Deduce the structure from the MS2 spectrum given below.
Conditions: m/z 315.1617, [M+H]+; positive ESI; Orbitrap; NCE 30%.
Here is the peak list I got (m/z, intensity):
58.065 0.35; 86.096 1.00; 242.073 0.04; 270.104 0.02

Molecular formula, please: C19H23ClN2. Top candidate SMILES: CN(C)CCCN1c2ccccc2CCc2ccc(Cl)cc21. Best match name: clomipramine.
